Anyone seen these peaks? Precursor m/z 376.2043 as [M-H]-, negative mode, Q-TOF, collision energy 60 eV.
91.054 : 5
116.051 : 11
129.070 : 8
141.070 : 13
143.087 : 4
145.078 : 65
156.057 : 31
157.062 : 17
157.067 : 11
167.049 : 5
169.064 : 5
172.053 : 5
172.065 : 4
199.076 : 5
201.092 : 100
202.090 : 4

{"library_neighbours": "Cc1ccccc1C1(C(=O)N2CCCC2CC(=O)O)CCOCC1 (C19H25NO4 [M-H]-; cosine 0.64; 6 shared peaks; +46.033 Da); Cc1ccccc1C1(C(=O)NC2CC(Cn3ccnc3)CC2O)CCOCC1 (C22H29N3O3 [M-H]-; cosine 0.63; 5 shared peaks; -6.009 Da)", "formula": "C23H27N3O2", "rdbe": "12", "smiles": "c1cc(C)cc2nc(CNC(=O)C3(c4ccccc4C)CCOCC3)n(C)c12"}
